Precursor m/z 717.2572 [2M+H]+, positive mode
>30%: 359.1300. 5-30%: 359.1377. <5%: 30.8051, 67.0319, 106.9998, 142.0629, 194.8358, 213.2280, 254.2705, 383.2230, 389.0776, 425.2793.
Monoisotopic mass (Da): 358.1253. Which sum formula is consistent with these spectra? C15H17F3N4O3. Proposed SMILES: COc1cc(C(F)(F)F)ncc1NC(=O)NC1CC(=O)N(C2CC2)C1. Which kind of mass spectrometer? Bruker timsTOF Pro 2. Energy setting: 20 eV. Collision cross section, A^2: 295.5.
